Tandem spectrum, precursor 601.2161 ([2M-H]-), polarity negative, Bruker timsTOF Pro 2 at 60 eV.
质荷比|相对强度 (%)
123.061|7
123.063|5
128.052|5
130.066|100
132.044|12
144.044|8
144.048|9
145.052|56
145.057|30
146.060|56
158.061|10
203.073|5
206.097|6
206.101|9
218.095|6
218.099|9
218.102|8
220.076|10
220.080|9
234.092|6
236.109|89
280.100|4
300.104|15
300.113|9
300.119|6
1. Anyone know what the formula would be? C17H16FNO3
2. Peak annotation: 300.104 C17H15FNO3-; 220.076 C15H10NO-; 158.061 C10H8NO-; 146.060 C9H8NO-; 144.044 C9H6NO-; 132.044 C8H6NO-; 130.066 C9H8N-; 123.061 C8H8F-
3. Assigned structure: CC(C(=O)NCc1cccc(C(=O)O)c1)c1ccccc1F
4. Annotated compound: 3-{[2-(2-fluorophenyl)propanamido]methyl}benzoic acid
